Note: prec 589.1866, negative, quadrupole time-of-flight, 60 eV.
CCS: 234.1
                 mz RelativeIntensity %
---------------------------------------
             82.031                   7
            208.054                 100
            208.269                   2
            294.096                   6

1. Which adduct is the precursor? [2M-H]-
2. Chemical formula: C15H18ClNO3
3. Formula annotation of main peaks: 208.054 C11H11ClNO-, 82.031 C4H4NO-
4. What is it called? 3-[1-(3-chloro-4-methylphenyl)-N-cyclopropylformamido]-2-methylpropanoic acid
5. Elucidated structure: Cc1ccc(C(=O)N(CC(C)C(=O)O)C2CC2)cc1Cl
